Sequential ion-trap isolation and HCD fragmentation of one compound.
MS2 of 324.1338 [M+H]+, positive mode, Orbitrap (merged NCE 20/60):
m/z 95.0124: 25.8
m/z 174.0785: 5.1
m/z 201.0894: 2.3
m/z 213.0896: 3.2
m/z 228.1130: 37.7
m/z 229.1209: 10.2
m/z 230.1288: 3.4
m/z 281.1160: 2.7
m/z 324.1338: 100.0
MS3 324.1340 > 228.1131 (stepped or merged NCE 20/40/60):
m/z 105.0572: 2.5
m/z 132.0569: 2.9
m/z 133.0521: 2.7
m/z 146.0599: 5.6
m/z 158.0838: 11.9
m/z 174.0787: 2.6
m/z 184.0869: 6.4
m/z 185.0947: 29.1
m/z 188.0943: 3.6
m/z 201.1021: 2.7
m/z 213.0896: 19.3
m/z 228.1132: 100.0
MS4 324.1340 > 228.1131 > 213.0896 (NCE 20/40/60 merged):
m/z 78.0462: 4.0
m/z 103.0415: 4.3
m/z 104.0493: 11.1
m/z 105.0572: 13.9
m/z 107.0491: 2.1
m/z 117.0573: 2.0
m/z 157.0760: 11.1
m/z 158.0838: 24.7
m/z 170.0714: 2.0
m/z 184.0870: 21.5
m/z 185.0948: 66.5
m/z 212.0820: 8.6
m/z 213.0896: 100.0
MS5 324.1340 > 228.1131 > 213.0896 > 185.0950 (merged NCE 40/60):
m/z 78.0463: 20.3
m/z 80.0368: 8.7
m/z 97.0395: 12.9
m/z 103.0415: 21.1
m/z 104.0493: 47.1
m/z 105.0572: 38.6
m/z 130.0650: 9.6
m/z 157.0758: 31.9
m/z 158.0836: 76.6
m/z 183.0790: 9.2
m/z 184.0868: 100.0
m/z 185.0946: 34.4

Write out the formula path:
C18H18N3O3+ -(C5H4O2)-> C13H14N3O+ -(CH3)-> C12H11N3O+ -(CO)-> C11H11N3+
{"formula": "C18H17N3O3", "smiles": "C1CCN(C(=O)c2ccco2)c2nc(-c3cccc(OC)c3)cn21", "name": "8-(FURAN-2-CARBONYL)-2-(3-METHOXYPHENYL)-5H,6H,7H,8H-IMIDAZO[1,2-A]PYRIMIDINE"}
